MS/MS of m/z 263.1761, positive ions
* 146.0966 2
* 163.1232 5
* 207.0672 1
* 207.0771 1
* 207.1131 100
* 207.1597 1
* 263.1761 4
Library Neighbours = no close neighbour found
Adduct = [M+H]+
Formula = C15H22N2O2
Name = tert-butyl 4-phenylpyrrolidin-3-ylcarbamate
Smiles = CC(C)(C)OC(=O)NC1CNCC1c1ccccc1
Instrument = Orbitrap ID-X
Collision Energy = 15% (normalized)
